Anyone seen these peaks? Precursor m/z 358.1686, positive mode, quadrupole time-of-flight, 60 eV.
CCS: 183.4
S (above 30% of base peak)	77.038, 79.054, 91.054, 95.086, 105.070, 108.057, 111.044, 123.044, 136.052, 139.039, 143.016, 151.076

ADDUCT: [M+H]+
FORMULA: C17H27NO5S
DIAGNOSTIC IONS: 77.038 = phenyl
RDBE: 5
SMILES: C1(C)CN(S(=O)(=O)c2cc(OCC)c(C)cc2OCC)CC(C)O1
NAME: 4-(2,5-diethoxy-4-methylbenzenesulfonyl)-2,6-dimethylmorpholine
